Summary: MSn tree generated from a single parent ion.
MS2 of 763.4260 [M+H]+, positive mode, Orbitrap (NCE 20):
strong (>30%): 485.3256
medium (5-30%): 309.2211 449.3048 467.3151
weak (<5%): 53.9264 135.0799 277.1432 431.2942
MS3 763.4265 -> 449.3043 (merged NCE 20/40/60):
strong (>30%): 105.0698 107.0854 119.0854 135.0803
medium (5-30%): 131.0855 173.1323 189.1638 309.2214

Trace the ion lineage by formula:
C41H63O13+ -(C11H22O10)-> C30H41O3+
{"formula": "C41H62O13", "class": "Steroids and steroid derivatives", "np_class": "Terpenoids / Triterpenoids", "smiles": "CC(C)C1=CC(=O)C(C)(C2C(O)CC3(C)C4CC=C5C(CCC(OC6OCC(O)C(O)C6OC6OC(C)C(O)C(O)C6O)C5(C)C)C4(C)C(=O)CC23C)O1", "name": "Picfeltarraenin IA"}
